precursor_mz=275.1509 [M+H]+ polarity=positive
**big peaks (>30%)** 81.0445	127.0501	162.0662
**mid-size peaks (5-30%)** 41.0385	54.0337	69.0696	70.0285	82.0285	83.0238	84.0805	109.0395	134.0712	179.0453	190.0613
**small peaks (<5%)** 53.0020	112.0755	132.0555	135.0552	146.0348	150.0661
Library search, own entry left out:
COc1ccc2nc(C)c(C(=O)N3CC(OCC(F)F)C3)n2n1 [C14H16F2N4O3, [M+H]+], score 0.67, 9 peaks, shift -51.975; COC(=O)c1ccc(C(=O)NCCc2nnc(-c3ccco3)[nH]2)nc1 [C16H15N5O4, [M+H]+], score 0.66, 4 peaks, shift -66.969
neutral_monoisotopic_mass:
274.1430
What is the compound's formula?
C14H18N4O2
Give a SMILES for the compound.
COc1ccc2nc(C)c(C(=O)N3CCCCC3)n2n1
Which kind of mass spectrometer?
Orbitrap ID-X
Collision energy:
NCE 60%
